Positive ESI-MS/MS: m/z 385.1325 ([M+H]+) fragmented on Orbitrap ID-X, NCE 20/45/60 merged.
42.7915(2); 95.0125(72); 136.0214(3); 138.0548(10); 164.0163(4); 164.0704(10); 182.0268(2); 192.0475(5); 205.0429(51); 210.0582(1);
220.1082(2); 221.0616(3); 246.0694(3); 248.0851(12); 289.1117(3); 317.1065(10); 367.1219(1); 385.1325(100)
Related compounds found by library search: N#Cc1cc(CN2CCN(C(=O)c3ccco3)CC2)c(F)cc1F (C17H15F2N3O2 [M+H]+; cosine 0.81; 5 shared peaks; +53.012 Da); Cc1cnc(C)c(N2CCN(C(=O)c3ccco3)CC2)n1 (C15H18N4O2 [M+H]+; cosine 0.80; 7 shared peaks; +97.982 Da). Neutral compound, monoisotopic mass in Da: 384.1256. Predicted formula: C19H20N4O3S. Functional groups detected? amide, piperazine, furan, thiophene, pyrimidine. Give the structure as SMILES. Cn1c(N2CCN(C(=O)c3ccco3)CC2)nc2sc3c(c2c1=O)CCC3.
